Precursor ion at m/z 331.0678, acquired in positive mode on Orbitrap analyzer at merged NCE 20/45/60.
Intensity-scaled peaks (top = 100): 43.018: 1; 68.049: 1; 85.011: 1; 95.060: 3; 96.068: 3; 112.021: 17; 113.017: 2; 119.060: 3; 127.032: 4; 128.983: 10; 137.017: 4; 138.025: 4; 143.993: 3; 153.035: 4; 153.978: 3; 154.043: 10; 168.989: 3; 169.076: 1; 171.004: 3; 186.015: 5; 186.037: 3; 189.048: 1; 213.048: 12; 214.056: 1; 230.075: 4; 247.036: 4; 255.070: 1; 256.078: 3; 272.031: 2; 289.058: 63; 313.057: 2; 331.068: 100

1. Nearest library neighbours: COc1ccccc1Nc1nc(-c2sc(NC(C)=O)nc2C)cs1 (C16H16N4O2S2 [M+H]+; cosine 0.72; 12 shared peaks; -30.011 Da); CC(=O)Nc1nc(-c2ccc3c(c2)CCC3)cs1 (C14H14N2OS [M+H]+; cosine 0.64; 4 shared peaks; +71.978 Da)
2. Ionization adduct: [M+H]+
3. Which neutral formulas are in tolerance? C15H14N4OS2 (-1.1 ppm), C8H16F5N2O2PS (+4.5 ppm), C12H15FN4O2S2 (-4.6 ppm), C16H17Cl2FO2 (+4.7 ppm); 51 CHNOPSFCl formulas within 5 ppm
4. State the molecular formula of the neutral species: C15H14N4OS2
5. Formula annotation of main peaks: 289.058 C13H13N4S2+, 138.025 C6H6N2S+, 137.017 C6H5N2S+, 127.032 C5H7N2S+
6. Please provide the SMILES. CC(=O)Nc1nc(C)c(-c2csc(Nc3ccccc3)n2)s1
